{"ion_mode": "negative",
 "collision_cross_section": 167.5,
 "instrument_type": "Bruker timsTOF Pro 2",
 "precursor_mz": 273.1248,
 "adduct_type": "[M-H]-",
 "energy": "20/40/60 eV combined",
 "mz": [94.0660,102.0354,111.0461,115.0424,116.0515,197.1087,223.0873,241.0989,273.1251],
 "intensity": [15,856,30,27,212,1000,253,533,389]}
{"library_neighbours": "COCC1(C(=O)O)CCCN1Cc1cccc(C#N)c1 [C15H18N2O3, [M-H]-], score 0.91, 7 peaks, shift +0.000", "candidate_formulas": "C15H18N2O3 (+1.2 ppm), C9H19N6O2P (+5.0 ppm), C15H21ClF2 (+7.6 ppm); 18 CHNOPSFCl formulas within 10 ppm", "formula": "C15H18N2O3", "fragments": "241.0989 C14H13N2O2-; 197.1087 C13H13N2-; 102.0354 C7H4N-", "smiles": "COCC1(C(=O)O)CCCN1Cc1ccc(C#N)cc1", "name": "1-[(4-cyanophenyl)methyl]-2-(methoxymethyl)pyrrolidine-2-carboxylic acid"}
